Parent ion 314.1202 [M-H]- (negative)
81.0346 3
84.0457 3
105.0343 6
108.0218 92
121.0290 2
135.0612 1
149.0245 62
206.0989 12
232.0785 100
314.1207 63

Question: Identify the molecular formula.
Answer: C18H18FNO3
Question: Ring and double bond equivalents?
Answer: 10
Question: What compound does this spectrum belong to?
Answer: 1-[3-(4-fluorophenyl)pyrrolidin-1-yl]-2-(2-hydroxyphenoxy)ethan-1-one
Question: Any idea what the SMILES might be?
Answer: O=C(COc1ccccc1O)N1CCC(c2ccc(F)cc2)C1
Question: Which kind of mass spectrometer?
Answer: Bruker timsTOF Pro 2
Question: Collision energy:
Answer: 20 eV
Question: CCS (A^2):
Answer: 174.1
